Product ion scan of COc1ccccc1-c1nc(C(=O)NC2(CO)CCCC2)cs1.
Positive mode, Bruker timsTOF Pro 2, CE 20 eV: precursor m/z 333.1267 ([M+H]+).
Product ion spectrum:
98.0974 / 3 (C6H12N+), 217.0445 / 3 (C11H9N2OS+), 218.0276 / 41 (C11H8NO2S+), 235.0542 / 100 (C11H11N2O2S+), 236.0382 / 11, 315.1172 / 4 (C17H19N2O2S+), 333.1272 / 22 (C17H21N2O3S+)
